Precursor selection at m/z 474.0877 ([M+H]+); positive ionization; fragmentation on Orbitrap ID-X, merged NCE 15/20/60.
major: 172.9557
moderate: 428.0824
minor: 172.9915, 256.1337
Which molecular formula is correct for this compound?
C24H21Cl2NO5
Label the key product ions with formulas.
428.0824 C23H20Cl2NO3+, 256.1337 C16H18NO2+, 172.9557 C7H3Cl2O+
Neutral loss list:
CH2O2 (formic acid (or H2O + CO)) to 428.0824
What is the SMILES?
COc1cccc(OC)c1-c1ccc(CC(NC(=O)c2c(Cl)cccc2Cl)C(=O)O)cc1
